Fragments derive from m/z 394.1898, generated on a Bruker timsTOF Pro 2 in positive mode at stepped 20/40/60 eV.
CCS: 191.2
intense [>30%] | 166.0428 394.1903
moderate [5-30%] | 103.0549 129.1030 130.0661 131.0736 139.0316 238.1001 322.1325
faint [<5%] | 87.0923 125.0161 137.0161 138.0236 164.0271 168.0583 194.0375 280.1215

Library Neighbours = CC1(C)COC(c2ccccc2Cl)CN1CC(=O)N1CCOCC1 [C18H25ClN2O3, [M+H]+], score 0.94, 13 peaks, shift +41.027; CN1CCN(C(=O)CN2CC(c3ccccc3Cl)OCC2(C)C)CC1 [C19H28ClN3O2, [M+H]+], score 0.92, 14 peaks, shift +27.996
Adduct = [M+H]+
Neutral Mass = 393.1819
Candidate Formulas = C20H28ClN3O3 (+1.5 ppm), C24H28NO2P (-8.2 ppm), C14H27N5O8 (-8.7 ppm), C10H23F4N9O3 (-8.8 ppm), C16H23F4N5O2 (+9.5 ppm); 82 CHNOPSFCl formulas within 10 ppm
Formula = C20H28ClN3O3
Fragments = 322.1325 C16H21ClN3O2+, 238.1001 C13H17ClNO+, 166.0428 C9H9ClN+, 131.0736 C9H9N+, 130.0661 C9H8N+
Smiles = O1CC(C)(C)N(CC(=O)N2CCN(C(C)=O)CC2)CC1c1ccccc1Cl
Name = 1-(4-acetylpiperazin-1-yl)-2-[2-(2-chlorophenyl)-5,5-dimethylmorpholin-4-yl]ethan-1-one
